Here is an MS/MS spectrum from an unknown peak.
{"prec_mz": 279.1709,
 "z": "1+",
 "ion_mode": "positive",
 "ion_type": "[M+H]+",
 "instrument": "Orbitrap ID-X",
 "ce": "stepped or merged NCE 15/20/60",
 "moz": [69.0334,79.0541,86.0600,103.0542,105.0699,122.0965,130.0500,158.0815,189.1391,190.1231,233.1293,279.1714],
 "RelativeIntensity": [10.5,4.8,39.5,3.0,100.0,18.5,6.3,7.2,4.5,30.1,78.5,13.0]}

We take [M+H]+, so the intact neutral weighs 279.1709 - 1.0073 = 278.1636 Da.
Against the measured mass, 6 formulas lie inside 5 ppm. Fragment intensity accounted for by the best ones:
C8H22N8OS -0.4 ppm, 52%
C12H23FN2O4 -2.0 ppm, 47%
C15H22N2O3 +2.1 ppm, 100%
C13H24F2N2S +2.9 ppm, 12%
A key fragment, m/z 190.1231, matches C12H16NO+ derived from C15H22N2O3 and has no counterpart in C8H22N8OS.
The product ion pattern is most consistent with C15H22N2O3 (mass error +2.1 ppm, RDBE 6).
Annotated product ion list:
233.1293 C13H17N2O2+, loss of ethanol (C2H6O)
190.1231 C12H16NO+, loss of C3H7NO2
122.0965 C8H12N+, loss of C7H11NO3
105.0699 C8H9+, loss of C7H14N2O3
86.0600 C4H8NO+, loss of C11H15NO2
Substructure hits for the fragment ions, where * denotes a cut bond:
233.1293 *C(=O)NCCCC(=O)NCCc1ccccc1
190.1231 *CCCC(=O)NCCc1ccccc1
122.0965 *NCCc1ccccc1
105.0699 *CCc1ccccc1
Class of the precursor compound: Carboxylic acids and derivatives / Amino acids, peptides, and analogues
Conclusion: santacruzamate A, C15H22N2O3, CCOC(=O)NCCCC(=O)NCCc1ccccc1.
